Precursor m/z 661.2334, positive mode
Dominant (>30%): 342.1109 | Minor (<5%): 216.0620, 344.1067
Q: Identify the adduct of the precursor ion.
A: [2M+Na]+
Q: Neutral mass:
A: 319.1220
Q: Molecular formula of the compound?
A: C17H18FNO4
Q: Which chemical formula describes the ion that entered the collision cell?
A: C34H36F2N2NaO8+
Q: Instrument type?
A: Bruker timsTOF Pro 2
Q: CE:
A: 40 eV
Q: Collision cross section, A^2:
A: 254.1
